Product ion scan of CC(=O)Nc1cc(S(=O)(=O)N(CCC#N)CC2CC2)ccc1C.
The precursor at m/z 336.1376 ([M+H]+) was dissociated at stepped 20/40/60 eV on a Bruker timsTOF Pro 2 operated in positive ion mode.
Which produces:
m/z: 148.077 Int.: 999 [C9H10NO+];
m/z: 212.039 Int.: 477 [C9H10NO3S+];
m/z: 336.135 Int.: 337 [C16H22N3O3S+];
m/z: 106.066 Int.: 319 [C7H8N+];
m/z: 77.040 Int.: 209 [C6H5+];
m/z: 107.050 Int.: 168;
m/z: 158.098 Int.: 157;
m/z: 79.055 Int.: 155 [C6H7+];
m/z: 170.027 Int.: 126 [C7H8NO2S+];
m/z: 282.091 Int.: 115 [C12H16N3O3S+];
m/z: 240.080 Int.: 113 [C10H14N3O2S+];
m/z: 176.081 Int.: 53;
m/z: 241.064 Int.: 51 [C10H13N2O3S+];
m/z: 143.074 Int.: 49;
m/z: 108.081 Int.: 47 [C7H10N+];
m/z: 104.051 Int.: 45 [C7H6N+];
m/z: 130.066 Int.: 37 [C9H8N+];
m/z: 215.082 Int.: 36;
m/z: 230.049 Int.: 35 [C12H10N2OS+];
m/z: 96.081 Int.: 33 [C6H10N+]
CCS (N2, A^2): 181.8
